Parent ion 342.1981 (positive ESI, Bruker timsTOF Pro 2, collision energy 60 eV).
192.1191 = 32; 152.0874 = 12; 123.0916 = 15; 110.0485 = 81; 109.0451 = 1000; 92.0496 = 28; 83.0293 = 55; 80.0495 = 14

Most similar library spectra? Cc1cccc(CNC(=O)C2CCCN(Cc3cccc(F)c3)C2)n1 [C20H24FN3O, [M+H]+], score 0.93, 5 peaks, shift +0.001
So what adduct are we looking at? [M+H]+
What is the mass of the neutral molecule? 341.1903
Write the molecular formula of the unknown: C20H24FN3O
Interpreted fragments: 192.1191 C12H15FN+, 109.0451 C7H6F+
IHD? 10
Please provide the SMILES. c1ccc(CN2CCCC(C(=O)N(C)Cc3ccccn3)C2)cc1F
What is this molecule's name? 1-[(3-fluorophenyl)methyl]-N-methyl-N-[(pyridin-2-yl)methyl]piperidine-3-carboxamide
